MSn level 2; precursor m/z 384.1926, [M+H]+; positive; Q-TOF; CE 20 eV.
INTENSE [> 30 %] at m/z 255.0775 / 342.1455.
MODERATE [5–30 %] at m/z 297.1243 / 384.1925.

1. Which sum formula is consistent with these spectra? C21H25N3O4
2. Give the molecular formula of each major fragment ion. 342.1455 C18H20N3O4+, 297.1243 C17H17N2O3+, 255.0775 C14H11N2O3+
3. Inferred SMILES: Cc1ccc(NC(=O)c2ccc(OC(C)C)nc2)cc1C(=O)N1CCOCC1
4. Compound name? N-[4-methyl-3-(morpholine-4-carbonyl)phenyl]-6-(propan-2-yloxy)pyridine-3-carboxamide
